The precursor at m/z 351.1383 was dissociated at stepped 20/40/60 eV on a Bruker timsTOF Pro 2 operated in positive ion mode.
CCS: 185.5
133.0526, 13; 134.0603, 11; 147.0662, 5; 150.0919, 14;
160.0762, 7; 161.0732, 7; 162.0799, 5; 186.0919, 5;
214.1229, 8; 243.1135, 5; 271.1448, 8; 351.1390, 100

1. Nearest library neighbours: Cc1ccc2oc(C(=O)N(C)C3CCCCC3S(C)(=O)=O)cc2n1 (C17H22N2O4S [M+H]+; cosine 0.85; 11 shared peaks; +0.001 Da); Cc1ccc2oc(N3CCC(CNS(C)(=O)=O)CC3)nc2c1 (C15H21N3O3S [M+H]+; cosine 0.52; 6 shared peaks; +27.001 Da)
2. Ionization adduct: [M+H-H2O]+
3. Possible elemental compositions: C20H23F3OS (-1.6 ppm), C17H24N2O5S (+2.7 ppm), C15H21FN6O2S (-4.0 ppm), C14H22F2N2O7 (+5.7 ppm), C13H18ClFN10 (+7.4 ppm); 95 CHNOPSFCl formulas within 10 ppm
4. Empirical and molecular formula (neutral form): C17H24N2O5S
5. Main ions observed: 150.0919 C9H12NO+; 134.0603 C8H8NO+; 133.0526 C8H7NO+
6. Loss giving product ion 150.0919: C8H11NO3S
7. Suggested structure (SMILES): CS(=O)(=O)N1CCC(C(=O)N(CCC(=O)O)Cc2ccccc2)CC1
